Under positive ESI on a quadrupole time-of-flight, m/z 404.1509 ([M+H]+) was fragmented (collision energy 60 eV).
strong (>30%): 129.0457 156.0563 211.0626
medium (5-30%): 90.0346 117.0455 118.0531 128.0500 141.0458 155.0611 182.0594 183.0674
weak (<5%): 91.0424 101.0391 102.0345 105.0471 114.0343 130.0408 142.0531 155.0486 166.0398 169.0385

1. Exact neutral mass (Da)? 403.1427
2. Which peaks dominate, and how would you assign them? 211.0626 C11H7N4O+; 183.0674 C10H7N4+; 156.0563 C9H6N3+; 141.0458 C9H5N2+; 90.0346 C6H4N+
3. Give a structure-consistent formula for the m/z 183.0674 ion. C10H7N4+
4. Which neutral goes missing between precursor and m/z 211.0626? C6H15N3O2S
5. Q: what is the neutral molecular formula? C17H21N7O3S
6. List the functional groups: amide; aniline nitrogen; nitrile; sulfonamide; benzene ring; piperazine; pyrazole
7. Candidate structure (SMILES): CN(C)S(=O)(=O)N1CCN(C(=O)c2ccc(-n3ncc(C#N)c3N)cc2)CC1
